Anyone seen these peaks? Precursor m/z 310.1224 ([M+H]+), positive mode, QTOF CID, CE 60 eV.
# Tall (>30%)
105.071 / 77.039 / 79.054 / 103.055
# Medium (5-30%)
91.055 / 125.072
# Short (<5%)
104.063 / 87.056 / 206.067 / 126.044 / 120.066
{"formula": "C14H19N3O3S", "smiles": "C#CCNC(=O)NCCNS(=O)(=O)c1cc(C)ccc1C"}
